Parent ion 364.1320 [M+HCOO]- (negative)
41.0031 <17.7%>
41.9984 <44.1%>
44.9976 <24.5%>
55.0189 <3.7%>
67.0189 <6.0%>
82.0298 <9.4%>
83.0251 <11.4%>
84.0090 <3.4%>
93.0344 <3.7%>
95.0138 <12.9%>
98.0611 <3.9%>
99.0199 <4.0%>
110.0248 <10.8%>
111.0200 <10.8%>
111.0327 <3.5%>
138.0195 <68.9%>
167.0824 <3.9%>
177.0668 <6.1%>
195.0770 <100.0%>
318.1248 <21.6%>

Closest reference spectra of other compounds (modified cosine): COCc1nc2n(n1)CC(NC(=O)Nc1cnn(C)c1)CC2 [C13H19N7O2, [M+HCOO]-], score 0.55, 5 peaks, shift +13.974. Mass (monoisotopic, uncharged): 319.1332. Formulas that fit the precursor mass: C13H19F2N3O4 (-1.8 ppm), C16H18FN3O3 (+1.8 ppm), C12H17N9S (+3.2 ppm); 20 CHNOPSFCl formulas within 5 ppm. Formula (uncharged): C16H18FN3O3. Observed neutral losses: CH2O2 (formic acid from the adduct) to 318.1248. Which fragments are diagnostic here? 41.9984 = cyanate. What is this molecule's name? N-[2-(azetidin-1-yl)-2-oxoethyl]-1-(4-fluorophenyl)-5-oxopyrrolidine-3-carboxamide. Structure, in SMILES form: O=C(NCC(=O)N1CCC1)C1CC(=O)N(c2ccc(F)cc2)C1. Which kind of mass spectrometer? Orbitrap ID-X, MSn scans merged into one pseudo-MS2. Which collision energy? NCE 15/20/40/60 merged.
